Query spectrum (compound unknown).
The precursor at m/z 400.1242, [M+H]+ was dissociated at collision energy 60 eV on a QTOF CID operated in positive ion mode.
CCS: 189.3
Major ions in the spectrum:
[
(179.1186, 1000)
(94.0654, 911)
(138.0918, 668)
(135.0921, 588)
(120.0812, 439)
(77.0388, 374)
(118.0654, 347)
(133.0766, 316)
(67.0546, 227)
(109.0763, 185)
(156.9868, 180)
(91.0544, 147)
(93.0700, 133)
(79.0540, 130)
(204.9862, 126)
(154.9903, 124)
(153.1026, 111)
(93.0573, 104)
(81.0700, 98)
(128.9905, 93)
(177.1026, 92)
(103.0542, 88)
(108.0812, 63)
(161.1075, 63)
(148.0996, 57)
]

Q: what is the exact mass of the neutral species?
399.1161
The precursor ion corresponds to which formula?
C18H21ClF2N3O3+
Peak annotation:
138.0918 C8H12NO+; 135.0921 C8H11N2+; 120.0812 C8H10N+; 118.0654 C8H8N+; 77.0388 C6H5+
Q: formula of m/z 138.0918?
C8H12NO+
Precursor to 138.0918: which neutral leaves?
C10H9ClF2N2O2
Which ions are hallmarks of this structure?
77.0388 = phenyl
Composition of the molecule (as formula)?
C18H20ClF2N3O3
How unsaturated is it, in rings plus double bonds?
9
Substructures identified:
amide; alcohol; benzene ring; imidazole; aryl chloride
Q: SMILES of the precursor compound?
Cc1nc2c(n1CCO)CCC(NC(=O)c1cc(Cl)ccc1OC(F)F)C2
